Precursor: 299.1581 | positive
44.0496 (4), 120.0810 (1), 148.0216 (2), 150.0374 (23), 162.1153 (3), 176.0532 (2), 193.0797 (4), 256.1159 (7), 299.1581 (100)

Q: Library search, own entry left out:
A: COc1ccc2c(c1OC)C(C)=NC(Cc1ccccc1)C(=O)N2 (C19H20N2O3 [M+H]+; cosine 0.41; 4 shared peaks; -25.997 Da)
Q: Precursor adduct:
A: [M+H]+
Q: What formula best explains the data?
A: C18H22N2S
Q: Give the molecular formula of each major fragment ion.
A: 256.1159 C16H18NS+; 193.0797 C10H13N2S+; 150.0374 C8H8NS+; 44.0496 C2H6N+
Q: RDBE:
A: 9
Q: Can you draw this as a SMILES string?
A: Cc1ccc(Sc2ccccc2N2CCNCC2)c(C)c1
Q: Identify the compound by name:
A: Vortioxetine
Q: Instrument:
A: Orbitrap ID-X
Q: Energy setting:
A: 20% (normalized)
